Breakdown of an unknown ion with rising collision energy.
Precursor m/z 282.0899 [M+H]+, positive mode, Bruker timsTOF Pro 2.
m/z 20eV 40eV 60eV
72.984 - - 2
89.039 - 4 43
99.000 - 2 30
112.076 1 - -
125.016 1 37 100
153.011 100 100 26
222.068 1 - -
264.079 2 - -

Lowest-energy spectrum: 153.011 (C8H6ClO+) on top. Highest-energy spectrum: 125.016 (C7H6Cl+) on top.
Fragments	153.011 C8H6ClO+; 125.016 C7H6Cl+; 89.039 C7H5+
Formula	C14H16ClNO3
Smiles	Cc1ccc(C(=O)N(CCC(=O)O)C2CC2)c(Cl)c1
Name	3-[1-(2-chloro-4-methylphenyl)-N-cyclopropylformamido]propanoic acid
